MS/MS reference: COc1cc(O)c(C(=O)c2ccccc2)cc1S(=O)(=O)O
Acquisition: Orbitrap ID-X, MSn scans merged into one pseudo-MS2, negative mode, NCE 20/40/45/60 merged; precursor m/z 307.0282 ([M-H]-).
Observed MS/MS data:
+++ (30-100%) at m/z 211.0396 [C13H7O3-].
++ (5-30%) at m/z 79.9570 [O3S-], 94.0059, 167.0501 [C12H7O-], 182.0370 [C12H6O2-], 183.0448 [C12H7O2-], 227.0708 [C14H11O3-], 228.0422, 228.9806 [C8H5O6S-], 290.9958 [C13H7O6S-], 307.0270 [C14H11O6S-].
+ (0-5%) at m/z 91.0189 [C6H3O-], 101.0396, 122.0008, 139.0553, 154.0424, 200.0474, 210.0317 [C13H6O3-], 212.0474 [C13H8O3-], 213.9573 [C7H2O6S-].
